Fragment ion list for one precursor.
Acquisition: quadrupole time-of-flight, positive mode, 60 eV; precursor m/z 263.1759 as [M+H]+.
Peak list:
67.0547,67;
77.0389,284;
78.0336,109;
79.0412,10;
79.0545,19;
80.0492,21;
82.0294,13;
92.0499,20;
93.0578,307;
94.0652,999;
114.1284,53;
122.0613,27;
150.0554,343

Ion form [M+H]+; neutral M computed as 263.1759 - 1.0073 = 262.1686.
10 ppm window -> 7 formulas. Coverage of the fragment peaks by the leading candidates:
C8H22N8S -0.7 ppm, 82%
C15H22N2O2 +1.9 ppm, 100%
C10H23ClN6 +5.2 ppm, 22%
C8H19FN8O +7.8 ppm, 81%
Top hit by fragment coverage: C15H22N2O2 [+1.9 ppm, RDBE 6]
Going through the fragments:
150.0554 C8H8NO2+, loss of C7H15N
114.1284 C7H16N+, loss of C8H7NO2
94.0652 C6H8N+, loss of C9H15NO2
93.0578 C6H7N+, loss of C9H16NO2
78.0336 C5H4N+, loss of C10H19NO2
67.0547 C5H7+, loss of C10H16N2O2
Fragment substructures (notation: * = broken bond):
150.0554 *C(=O)c1c(C)cc(C)[nH]c1=O
114.1284 *N1CCCCCCC1
Assigned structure Cc1cc(C)c(C(=O)N2CCCCCCC2)c(=O)[nH]1; molecular formula C15H22N2O2.
